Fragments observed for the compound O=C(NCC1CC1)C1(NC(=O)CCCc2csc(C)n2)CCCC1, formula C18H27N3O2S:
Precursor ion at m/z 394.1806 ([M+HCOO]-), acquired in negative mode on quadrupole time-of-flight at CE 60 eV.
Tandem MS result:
mz,intensity
80.050,4
82.066,9
110.061,10
140.053,3
164.108,19
181.135,100
CCS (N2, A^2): 196.6
